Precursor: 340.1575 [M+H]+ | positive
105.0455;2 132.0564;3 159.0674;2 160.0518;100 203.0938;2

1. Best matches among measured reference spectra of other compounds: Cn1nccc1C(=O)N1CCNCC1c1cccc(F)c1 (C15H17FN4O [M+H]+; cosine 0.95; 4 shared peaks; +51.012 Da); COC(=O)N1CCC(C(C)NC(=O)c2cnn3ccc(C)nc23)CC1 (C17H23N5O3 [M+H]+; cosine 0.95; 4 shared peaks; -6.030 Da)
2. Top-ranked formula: C18H18FN5O
3. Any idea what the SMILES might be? Cc1ccn2ncc(C(=O)N3CCNCC3c3cccc(F)c3)c2n1
4. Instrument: Bruker timsTOF Pro 2
5. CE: 40 eV
6. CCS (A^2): 179.1
